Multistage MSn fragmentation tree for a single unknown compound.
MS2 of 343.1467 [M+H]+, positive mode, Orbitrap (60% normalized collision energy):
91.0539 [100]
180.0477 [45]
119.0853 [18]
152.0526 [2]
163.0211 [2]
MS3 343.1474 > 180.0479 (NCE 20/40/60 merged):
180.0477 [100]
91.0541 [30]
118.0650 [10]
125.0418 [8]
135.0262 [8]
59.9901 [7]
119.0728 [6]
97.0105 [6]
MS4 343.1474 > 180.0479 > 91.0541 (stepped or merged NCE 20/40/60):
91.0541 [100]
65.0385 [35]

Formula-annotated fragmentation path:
C19H23N2O2S+ -(C10H13NO)-> C9H10NOS+ -(C2H3NOS)-> C7H7+
Suggest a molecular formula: C19H22N2O2S. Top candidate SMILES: CCC(C(=O)Nc1sc2c(c1C(N)=O)CCCC2)c1ccccc1.
